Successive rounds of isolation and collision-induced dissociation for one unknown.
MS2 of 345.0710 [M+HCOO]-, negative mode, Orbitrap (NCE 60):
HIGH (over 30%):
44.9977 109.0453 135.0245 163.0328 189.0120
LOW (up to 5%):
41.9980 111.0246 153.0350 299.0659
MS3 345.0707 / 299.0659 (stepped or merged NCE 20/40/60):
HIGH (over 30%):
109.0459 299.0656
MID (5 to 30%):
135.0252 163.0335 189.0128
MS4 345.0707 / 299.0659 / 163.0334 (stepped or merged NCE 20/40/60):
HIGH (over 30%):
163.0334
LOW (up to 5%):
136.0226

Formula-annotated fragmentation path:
C17H14FN2O3S-, minus CH2O2 gives C16H12FN2OS-, minus C8H5FO gives C8H7N2S-
Q: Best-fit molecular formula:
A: C16H13FN2OS
Q: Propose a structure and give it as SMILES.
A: c1cc2nc(C)sc2cc1NC(=O)Cc1ccc(F)cc1
